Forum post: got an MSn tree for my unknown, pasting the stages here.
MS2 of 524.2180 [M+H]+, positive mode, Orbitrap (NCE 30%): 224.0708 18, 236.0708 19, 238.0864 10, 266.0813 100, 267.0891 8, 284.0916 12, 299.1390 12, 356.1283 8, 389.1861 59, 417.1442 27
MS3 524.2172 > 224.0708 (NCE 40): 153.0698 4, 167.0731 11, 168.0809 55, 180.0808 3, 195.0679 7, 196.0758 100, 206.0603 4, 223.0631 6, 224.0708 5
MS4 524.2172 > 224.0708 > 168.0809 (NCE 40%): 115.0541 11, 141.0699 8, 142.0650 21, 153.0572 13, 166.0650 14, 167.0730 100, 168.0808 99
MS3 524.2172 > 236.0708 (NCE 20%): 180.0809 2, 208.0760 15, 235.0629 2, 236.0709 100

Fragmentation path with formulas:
C31H30N3O5+ -(C17H20N2O3)-> C14H10NO2+ -(C2O2)-> C12H10N+
C31H30N3O5+ -(C16H20N2O3)-> C15H10NO2+
1. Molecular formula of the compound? C31H29N3O5
2. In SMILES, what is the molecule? COc1ccc(C2Nc3cccc(O)c3C(=O)N2Cc2ccccc2)cc1COc1ccc(NC(C)=O)cc1
